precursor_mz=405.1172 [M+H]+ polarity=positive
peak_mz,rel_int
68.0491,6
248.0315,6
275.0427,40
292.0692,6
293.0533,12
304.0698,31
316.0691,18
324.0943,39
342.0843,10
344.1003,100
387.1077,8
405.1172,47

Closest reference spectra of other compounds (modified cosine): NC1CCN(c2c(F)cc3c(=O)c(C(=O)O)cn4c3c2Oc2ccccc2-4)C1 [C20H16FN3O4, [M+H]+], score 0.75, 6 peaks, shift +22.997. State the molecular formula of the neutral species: C19H15F3N4O3. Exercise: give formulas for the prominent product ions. 344.1003 C18H13F3N3O+, 324.0943 C18H12F2N3O+, 316.0691 C16H9F3N3O+, 304.0698 C15H9F3N3O+, 275.0427 C14H6F3N2O+. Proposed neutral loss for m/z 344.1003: CH3NO2. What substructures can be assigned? carboxylic acid, primary amine, benzene ring, pyridine, pyrrolidine, aryl fluoride. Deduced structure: c1c(F)ccc(-n2cc(C(=O)O)c(=O)c3cc(F)c(N4CCC(N)C4)nc32)c1F. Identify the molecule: Tosufloxacin. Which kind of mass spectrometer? Orbitrap ID-X. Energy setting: 45% (normalized).
